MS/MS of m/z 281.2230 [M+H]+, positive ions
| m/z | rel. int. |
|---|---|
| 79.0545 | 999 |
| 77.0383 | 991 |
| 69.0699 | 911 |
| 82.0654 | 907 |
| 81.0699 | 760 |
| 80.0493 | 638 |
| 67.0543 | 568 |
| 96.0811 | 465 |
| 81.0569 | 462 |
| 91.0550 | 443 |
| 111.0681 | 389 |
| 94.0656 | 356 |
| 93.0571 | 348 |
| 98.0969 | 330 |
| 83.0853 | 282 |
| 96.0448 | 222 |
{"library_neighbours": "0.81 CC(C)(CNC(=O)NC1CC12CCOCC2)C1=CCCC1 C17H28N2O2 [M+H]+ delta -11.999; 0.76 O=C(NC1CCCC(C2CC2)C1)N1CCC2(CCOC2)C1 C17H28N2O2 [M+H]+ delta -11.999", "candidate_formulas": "C9H28N8S (-0.1 ppm), C16H28N2O2 (+2.3 ppm), C11H29ClN6 (+5.4 ppm); 5 CHNOPSFCl formulas within 10 ppm", "formula": "C16H28N2O2", "fragments": "79.0545 C6H7+, 77.0383 C6H5+, 69.0699 C5H9+", "groups": "amide; secondary amine", "name": "N-(2-cyclohexylethyl)-7-oxa-2-azaspiro[3.5]nonane-1-carboxamide", "smiles": "O=C(NCCC1CCCCC1)C1NCC12CCOCC2", "instrument": "Bruker timsTOF Pro 2", "collision_energy": "60 eV", "ccs": "178.3"}
